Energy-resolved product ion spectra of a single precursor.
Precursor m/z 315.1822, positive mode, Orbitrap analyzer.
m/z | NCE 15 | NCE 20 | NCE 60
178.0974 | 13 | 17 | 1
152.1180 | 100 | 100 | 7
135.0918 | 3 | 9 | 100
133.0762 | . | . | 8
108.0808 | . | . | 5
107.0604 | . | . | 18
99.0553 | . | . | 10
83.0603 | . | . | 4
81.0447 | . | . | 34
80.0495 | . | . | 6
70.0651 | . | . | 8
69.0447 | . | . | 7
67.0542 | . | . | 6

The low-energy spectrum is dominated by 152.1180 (C8H14N3+), the high-energy spectrum by 135.0918 (C8H11N2+).
Adduct: [M+H]+
Fragments: 178.0974 C9H12N3O+; 152.1180 C8H14N3+; 135.0918 C8H11N2+; 107.0604 C6H7N2+; 81.0447 C4H5N2+
Formula: C17H22N4O2
Smiles: COCc1cccc(NC(=O)N2CCCCC2c2ccn[nH]2)c1
